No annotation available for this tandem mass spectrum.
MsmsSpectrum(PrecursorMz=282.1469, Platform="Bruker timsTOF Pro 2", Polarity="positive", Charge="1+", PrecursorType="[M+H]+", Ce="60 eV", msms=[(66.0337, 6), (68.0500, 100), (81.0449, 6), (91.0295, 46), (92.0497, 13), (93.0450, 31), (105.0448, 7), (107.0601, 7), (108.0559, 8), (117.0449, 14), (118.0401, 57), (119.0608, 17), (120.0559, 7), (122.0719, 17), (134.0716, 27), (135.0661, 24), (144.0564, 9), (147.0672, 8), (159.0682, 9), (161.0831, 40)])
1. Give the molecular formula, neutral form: C14H15N7
2. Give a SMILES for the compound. Cc1cc(C#N)nc(N2CCn3c(nnc3C3CC3)C2)n1
3. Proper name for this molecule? 2-{3-cyclopropyl-5H,6H,7H,8H-[1,2,4]triazolo[4,3-a]pyrazin-7-yl}-6-methylpyrimidine-4-carbonitrile
